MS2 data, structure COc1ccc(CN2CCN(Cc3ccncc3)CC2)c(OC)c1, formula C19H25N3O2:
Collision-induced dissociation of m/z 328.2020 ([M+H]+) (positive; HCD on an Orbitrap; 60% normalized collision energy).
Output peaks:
```text
77.0383 | 5 (C6H5+)
91.0539 | 26 (C7H7+)
95.0489 | 4 (C6H7O+)
121.0646 | 100 (C8H9O+)
139.0753 | 15 (C8H11O2+)
149.0710 | 2
151.0753 | 62 (C9H11O2+)
```
